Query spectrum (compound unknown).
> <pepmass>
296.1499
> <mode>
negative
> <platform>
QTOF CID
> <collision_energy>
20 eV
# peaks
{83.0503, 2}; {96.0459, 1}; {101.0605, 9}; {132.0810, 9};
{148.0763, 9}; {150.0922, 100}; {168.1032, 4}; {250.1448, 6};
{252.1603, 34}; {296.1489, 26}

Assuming [M-H]-, subtracting the adduct gives 296.1499 + 1.0073 = 297.1572 Da for the neutral.
19 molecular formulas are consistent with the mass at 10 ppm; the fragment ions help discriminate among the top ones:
C15H23NO5 -1.5 ppm, 100%
C8H20FN7O4 +3.7 ppm, 100%
C13H20FN5O2 -9.8 ppm, 80%
Equal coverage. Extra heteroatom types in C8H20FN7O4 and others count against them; C15H23NO5 stands (-1.5 ppm, RDBE 5).
Explained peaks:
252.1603 C14H22NO3-, loss of carbon dioxide (CO2)
150.0922 C9H12NO-, loss of C6H10O4
148.0763 C9H10NO-, loss of C6H12O4
132.0810 C9H10N-, loss of C6H12O5
101.0605 C5H9O2-, loss of C10H13NO3
Fragment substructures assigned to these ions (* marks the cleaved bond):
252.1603 *C1(C(=O)N2CCC(OCC3CCCO3)CC2)CC1
150.0922 *C1CCN(C(=O)C2(*)CC2)CC1
148.0763 *C1CCN(C(=O)C2(*)CC2)CC1
101.0605 *OCC1CCCO1
All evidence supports C15H23NO5 with the connectivity O=C(O)C1(C(=O)N2CCC(OCC3CCCO3)CC2)CC1.
